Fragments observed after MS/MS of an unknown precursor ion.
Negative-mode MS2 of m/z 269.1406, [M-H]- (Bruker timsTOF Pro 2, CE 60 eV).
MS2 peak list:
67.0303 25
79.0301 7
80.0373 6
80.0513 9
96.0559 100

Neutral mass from [M-H]-: 269.1406 + 1.0073 = 270.1479 Da.
Mass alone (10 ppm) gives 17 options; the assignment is C15H18N4O, error -0.7 ppm, RDBE 9.
Observed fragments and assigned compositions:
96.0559 C4H6N3-, loss of C11H11NO
80.0513 C5H6N-, loss of C10H11N3O
80.0373 C4H4N2-, loss of C11H13N2O
79.0301 C4H3N2-, loss of C11H14N2O
67.0303 C3H3N2-, loss of C12H14N2O
Likely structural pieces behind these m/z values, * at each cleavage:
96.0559 *NCc1cc[nH]n1
80.0373 *Cc1cc[nH]n1
79.0301 *Cc1cc[nH]n1
67.0303 *c1cc[nH]n1
The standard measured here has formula C15H18N4O and structure O=C(NCc1cc[nH]n1)NCC1(c2ccccc2)CC1.
